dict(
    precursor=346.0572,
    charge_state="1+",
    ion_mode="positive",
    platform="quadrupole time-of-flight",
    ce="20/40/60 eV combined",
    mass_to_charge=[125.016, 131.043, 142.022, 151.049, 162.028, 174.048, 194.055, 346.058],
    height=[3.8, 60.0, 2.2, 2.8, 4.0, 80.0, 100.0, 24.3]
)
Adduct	[M+H]+
Formula	C14H11ClF3N3O2
Smiles	Cn1nc(C(F)(F)F)cc1C(=O)NC1COc2c(Cl)cccc21
